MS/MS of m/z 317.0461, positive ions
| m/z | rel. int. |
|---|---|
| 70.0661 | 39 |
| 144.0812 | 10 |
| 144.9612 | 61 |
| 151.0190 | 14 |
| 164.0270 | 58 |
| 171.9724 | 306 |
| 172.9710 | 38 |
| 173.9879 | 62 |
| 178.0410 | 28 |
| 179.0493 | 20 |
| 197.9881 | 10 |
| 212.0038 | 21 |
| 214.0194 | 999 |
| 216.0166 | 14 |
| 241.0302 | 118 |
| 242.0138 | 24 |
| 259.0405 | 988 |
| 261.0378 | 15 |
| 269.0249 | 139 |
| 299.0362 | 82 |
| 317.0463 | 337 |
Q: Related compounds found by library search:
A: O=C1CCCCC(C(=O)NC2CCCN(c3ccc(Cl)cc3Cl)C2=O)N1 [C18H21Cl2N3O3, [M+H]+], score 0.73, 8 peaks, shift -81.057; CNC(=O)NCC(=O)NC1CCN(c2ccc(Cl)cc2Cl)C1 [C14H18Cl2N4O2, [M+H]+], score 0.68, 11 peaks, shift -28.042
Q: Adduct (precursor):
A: [M+H]+
Q: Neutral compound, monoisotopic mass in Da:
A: 316.0381
Q: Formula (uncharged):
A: C13H14Cl2N2O3
Q: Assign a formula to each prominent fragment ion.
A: 299.0362 C13H13Cl2N2O2+; 269.0249 C12H11Cl2N2O+; 259.0405 C11H13Cl2N2O+; 241.0302 C11H11Cl2N2+; 214.0194 C10H10Cl2N+; 173.9879 C7H6Cl2N+; 171.9724 C7H4Cl2N+; 144.9612 C6H3Cl2+
Q: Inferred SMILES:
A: O=C(CO)NC1CCCN(c2ccc(Cl)cc2Cl)C1=O
Q: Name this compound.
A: N-[1-(2,4-dichlorophenyl)-2-oxopiperidin-3-yl]-2-hydroxyacetamide
Q: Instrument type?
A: Bruker timsTOF Pro 2
Q: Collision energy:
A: 20/40/60 eV combined
Q: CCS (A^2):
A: 168.1
